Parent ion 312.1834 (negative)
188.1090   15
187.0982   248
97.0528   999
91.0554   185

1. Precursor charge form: [M-H]-
2. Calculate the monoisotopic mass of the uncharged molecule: 313.1903
3. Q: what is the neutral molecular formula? C17H23N5O
4. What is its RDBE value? 9
5. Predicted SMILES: O=C(Cn1nnnc1CCCc1ccccc1)NCC1CCC1
6. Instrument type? Bruker timsTOF Pro 2
7. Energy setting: 40 eV
8. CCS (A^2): 180.6
